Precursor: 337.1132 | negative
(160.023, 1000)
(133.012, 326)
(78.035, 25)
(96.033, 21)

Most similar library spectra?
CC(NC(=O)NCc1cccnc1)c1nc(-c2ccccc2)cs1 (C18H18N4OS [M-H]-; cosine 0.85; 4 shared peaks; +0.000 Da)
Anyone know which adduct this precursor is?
[M-H]-
Neutral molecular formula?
C18H18N4OS
Formula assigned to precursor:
C18H17N4OS-
2D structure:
CC(NC(=O)NCc1ccncc1)c1nc(-c2ccccc2)cs1
Instrument:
Bruker timsTOF Pro 2
Collision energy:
40 eV
Collision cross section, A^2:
181.2
